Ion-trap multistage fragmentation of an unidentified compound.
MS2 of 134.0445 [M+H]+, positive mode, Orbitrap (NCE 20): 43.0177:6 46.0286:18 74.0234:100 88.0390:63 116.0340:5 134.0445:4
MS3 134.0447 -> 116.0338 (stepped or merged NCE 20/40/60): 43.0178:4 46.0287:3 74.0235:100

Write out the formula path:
C4H8NO4+ -(H2O)-> C4H6NO3+
Q: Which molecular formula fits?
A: C4H7NO4
Q: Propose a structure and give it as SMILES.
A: NC(CC(=O)O)C(=O)O
Q: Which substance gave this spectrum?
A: L-aspartic acid
Q: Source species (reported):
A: Caenorhabditis elegans, Homo sapiens, among others
